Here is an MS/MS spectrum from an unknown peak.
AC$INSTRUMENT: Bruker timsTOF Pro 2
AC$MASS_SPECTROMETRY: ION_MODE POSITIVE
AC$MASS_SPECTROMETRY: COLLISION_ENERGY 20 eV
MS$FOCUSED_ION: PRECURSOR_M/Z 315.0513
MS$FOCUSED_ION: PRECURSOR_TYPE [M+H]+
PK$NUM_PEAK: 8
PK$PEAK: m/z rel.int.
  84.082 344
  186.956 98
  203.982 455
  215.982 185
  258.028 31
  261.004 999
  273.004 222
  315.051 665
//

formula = C13H16BrFN2O
name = N-[(3-bromo-5-fluorophenyl)methyl]-2-[(cyclopropylmethyl)amino]acetamide
smiles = O=C(CNCC1CC1)NCc1cc(F)cc(Br)c1
